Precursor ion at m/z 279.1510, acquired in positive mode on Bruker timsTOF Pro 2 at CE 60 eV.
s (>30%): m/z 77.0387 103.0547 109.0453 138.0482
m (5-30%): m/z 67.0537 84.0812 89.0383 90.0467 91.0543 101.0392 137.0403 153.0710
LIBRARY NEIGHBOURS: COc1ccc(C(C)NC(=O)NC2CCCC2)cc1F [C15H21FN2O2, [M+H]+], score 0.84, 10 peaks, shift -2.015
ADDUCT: [M+H-CH3OH]+
FORMULA: C16H23FN2O3
PRECURSOR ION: C15H20FN2O2+
DIAGNOSTIC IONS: 109.0453 = fluorobenzyl, 91.0543 = benzyl/tropylium, 77.0387 = phenyl
RDBE: 6
SMILES: COc1cc(C(C)NC(=O)NCC2(OC)CCC2)ccc1F
